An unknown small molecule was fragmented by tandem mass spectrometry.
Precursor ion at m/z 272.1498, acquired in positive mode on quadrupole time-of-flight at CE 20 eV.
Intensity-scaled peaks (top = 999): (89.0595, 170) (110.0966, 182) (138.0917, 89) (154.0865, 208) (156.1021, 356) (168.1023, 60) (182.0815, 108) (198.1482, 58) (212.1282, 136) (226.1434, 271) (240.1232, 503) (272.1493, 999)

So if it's [M+H]+, the molecule itself is 272.1498 - 1.0073 = 271.1425 Da.
Considering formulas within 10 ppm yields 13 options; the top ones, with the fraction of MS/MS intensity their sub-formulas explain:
C13H21NO5 +2.0 ppm, 97%
C11H23F2NO2S +2.8 ppm, 56%
C8H22ClN5O3 +5.2 ppm, 56%
C7H22N5O4P +5.8 ppm, 75%
C11H18FN5O2 -7.1 ppm, 65%
Top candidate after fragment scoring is C13H21NO5 at +2.0 ppm with RDBE 4.
Here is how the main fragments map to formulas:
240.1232 C12H18NO4+, loss of methanol (CH4O)
226.1434 C12H20NO3+, loss of formic acid (or H2O + CO) (CH2O2)
212.1282 C11H18NO3+, loss of C2H4O2
156.1021 C8H14NO2+, loss of C5H8O3
154.0865 C8H12NO2+, loss of C5H10O3
110.0966 C7H12N+, loss of C6H10O5
89.0595 C4H9O2+, loss of C9H13NO3
Bond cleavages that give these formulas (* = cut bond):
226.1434 *C12CCCC1CN(C(=O)C(COC)OC)C2
156.1021 *N1CC2CCCC2(C(=O)O)C1
154.0865 *N1CC2CCCC2(C(=O)O)C1
110.0966 *N1CC2CCCC2(*)C1
Annotation: COCC(OC)C(=O)N1CC2CCCC2(C(=O)O)C1, C13H21NO5
